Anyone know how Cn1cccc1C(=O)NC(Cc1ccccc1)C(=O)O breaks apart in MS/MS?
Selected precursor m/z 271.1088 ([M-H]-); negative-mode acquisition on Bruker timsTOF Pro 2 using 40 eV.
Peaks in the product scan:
225.114	2
225.103	14
210.093	2
149.071	7
147.046	10
146.060	2
123.055	4
118.065	3
117.032	2
116.049	11
103.055	34
91.056	100
80.051	45
Collision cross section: 165.4
